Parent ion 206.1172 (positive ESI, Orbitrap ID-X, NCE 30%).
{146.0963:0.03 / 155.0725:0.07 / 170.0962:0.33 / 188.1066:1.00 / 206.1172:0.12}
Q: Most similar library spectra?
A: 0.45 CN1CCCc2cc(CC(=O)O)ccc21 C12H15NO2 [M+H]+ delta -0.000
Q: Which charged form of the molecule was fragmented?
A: [M+H]+
Q: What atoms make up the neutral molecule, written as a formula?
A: C12H15NO2
Q: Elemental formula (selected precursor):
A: C12H16NO2+
Q: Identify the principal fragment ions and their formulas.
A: 188.1066 C12H14NO+, 170.0962 C12H12N+, 155.0725 C11H9N+
Q: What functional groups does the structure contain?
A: carboxylic acid, aniline nitrogen, benzene ring, pyrrolidine
Q: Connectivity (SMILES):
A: Cc1ccc(N2CCCC2)c(C(=O)O)c1
